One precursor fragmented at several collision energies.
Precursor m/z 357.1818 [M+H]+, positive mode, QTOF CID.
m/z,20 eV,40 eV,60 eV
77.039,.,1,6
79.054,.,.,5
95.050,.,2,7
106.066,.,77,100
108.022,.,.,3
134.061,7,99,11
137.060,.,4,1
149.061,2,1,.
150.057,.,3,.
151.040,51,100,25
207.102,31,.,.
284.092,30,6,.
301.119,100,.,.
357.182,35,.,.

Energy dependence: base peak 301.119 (C16H17N2O4+) at low CE -> 106.066 (C7H8N+) at high CE.
- Formula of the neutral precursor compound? C20H24N2O4
- Structure, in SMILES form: COc1ccc(C(=O)NCc2ccc(C(N)=O)cc2)c(OCC(C)C)c1
